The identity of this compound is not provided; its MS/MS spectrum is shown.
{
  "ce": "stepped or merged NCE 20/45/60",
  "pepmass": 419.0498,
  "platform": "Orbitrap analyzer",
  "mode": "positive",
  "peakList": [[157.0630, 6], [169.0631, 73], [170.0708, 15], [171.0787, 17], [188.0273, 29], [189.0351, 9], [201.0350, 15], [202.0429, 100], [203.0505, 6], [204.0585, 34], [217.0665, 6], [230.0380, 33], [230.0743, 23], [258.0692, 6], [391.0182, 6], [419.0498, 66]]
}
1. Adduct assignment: [M+H]+
2. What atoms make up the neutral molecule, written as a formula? C19H16Cl2N4OS
3. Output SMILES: C1CC2CCN1c1cc(C#N)c(SCC(=O)Nc3cc(Cl)ccc3Cl)nc12
